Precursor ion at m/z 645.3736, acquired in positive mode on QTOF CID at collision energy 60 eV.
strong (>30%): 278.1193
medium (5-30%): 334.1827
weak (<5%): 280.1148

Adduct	[2M+Na]+
Formula	C17H29NO2S
Groups	amide
Smiles	CC(C)(C)S(=O)CCNC(=O)C12CC3CC(CC(C3)C1)C2
Name	N-[2-(2-methylpropane-2-sulfinyl)ethyl]adamantane-1-carboxamide
